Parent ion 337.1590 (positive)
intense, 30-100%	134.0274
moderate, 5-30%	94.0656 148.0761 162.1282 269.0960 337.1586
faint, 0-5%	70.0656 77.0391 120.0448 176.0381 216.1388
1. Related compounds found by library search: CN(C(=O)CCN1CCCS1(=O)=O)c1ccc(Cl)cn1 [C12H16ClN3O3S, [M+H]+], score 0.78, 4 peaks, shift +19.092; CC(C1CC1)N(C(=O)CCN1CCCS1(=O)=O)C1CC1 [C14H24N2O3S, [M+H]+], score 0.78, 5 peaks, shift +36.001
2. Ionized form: [M+H]+
3. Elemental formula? C17H24N2O3S
4. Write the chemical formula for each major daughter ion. 162.1282 C11H16N+, 134.0274 C4H8NO2S+, 94.0656 C6H8N+
5. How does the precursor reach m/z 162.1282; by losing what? C6H9NO3S
6. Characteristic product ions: 77.0391 = phenyl
7. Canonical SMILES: C1CCCC1N(C(=O)CCN1CCCS1(=O)=O)c1ccccc1
8. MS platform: Bruker timsTOF Pro 2
9. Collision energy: stepped 20/40/60 eV
10. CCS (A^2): 178.1
